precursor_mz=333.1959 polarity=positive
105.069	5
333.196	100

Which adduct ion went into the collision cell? [M+H]+
What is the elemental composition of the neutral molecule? C22H24N2O
Interpreted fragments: 105.069 C8H9+
Can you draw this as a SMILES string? Cc1cc(NCCc2ccccc2)cc(=O)n1CCc1ccccc1
MS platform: Orbitrap ID-X
CE: 20% (normalized)
